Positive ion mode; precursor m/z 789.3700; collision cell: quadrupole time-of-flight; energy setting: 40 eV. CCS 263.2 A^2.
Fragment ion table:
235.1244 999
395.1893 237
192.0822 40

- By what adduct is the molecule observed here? [2M+H]+
- What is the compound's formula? C22H23FN4O2
- Fragment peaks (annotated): 235.1244 C13H16FN2O+, 192.0822 C11H11FNO+
- Structure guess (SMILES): O=C(c1ccc(F)cc1)N1CCCN(CCc2nc3ccccc3c(=O)[nH]2)CC1
- Name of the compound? 2-{2-[4-(4-fluorobenzoyl)-1,4-diazepan-1-yl]ethyl}-3,4-dihydroquinazolin-4-one
